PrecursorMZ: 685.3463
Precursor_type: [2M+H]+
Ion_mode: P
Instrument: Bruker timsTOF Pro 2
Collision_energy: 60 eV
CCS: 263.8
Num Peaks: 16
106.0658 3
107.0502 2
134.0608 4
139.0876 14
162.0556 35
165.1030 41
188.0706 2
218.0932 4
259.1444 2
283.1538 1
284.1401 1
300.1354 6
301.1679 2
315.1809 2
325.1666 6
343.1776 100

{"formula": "C18H22N4O3", "smiles": "Cc1nnc(C2CCCN(C(=O)c3cc(C4CC4)[nH]c(=O)c3)C2C)o1"}
